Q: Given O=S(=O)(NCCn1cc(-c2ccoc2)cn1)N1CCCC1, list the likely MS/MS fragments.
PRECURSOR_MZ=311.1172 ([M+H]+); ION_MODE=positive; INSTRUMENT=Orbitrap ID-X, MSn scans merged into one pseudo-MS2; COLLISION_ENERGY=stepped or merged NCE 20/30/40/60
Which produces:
S (above 30% of base peak): 72.0806; 147.0552; 240.0438. M (5-30%): 65.0385; 92.0494; 93.0334; 105.0446; 118.0399; 119.0603; 120.0443; 132.0556; 147.0790; 148.0869; 176.0820; 311.1169. W (below 5%): 92.0368.
